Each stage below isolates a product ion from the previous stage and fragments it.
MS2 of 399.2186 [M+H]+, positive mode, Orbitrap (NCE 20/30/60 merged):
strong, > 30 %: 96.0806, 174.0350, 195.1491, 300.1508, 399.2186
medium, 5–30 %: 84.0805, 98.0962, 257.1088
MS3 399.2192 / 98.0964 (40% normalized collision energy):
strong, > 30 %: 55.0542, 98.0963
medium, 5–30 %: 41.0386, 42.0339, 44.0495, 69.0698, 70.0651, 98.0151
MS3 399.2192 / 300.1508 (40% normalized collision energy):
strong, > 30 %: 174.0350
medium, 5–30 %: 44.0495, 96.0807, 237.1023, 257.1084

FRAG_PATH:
C22H28FN4O2+, minus C16H16FN3O2 gives C6H12N+
C22H28FN4O2+, minus C5H9NO gives C17H19FN3O+
Best-fit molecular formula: C22H27FN4O2
Canonical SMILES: CN(C(=O)c1cc2cccnc2cc1F)C1CCN(CC(=O)N2CCCC2)CC1
